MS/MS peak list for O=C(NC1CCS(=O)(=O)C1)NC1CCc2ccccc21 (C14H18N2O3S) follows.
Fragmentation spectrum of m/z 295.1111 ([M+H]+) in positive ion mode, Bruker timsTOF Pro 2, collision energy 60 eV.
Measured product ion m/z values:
91.0539 14 (C7H7+); 115.0549 38; 116.0813 2; 117.0695 100 (C9H9+); 139.0030 23; 194.0779 3; 247.0123 3.
